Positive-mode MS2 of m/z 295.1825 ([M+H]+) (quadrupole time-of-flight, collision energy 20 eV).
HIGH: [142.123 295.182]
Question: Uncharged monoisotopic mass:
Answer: 294.1744
Question: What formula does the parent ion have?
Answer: C16H24FN2O2+
Question: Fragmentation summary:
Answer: 142.123 C8H16NO+
Question: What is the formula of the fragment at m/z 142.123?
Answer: C8H16NO+
Question: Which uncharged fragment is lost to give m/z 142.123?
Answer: C8H8FNO
Question: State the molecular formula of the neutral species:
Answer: C16H23FN2O2
Question: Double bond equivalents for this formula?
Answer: 6
Question: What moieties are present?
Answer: amide; tertiary amine; benzene ring; morpholine; aryl fluoride
Question: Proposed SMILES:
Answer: C1(C)CN(C(C)C(=O)NCc2ccccc2F)CC(C)O1
